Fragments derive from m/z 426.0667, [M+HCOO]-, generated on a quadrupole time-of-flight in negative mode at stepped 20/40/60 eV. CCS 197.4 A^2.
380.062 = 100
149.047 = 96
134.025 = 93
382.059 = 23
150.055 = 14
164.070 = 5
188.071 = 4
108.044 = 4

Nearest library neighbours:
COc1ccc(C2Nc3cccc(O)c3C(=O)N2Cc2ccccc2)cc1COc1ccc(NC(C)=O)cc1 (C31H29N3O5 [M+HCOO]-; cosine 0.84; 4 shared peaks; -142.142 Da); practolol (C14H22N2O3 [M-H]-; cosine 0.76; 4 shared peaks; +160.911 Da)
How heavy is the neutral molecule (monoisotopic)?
381.0688
Formula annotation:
C16H20BrN3O3
Which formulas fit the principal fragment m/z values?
380.062 C16H19BrN3O3-, 188.071 C11H10NO2-, 150.055 C8H8NO2-, 134.025 C7H4NO2-, 108.044 C6H6NO-
Losses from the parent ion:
CH2O2 (formic acid from the adduct) to 380.062
Structural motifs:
amide, alcohol, benzene ring, pyrazole, aryl bromide
Name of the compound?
N-{4-[3-(4-bromo-3,5-dimethyl-1H-pyrazol-1-yl)-2-hydroxypropoxy]phenyl}acetamide
Proposed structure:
CC(=O)Nc1ccc(OCC(O)Cn2nc(C)c(Br)c2C)cc1
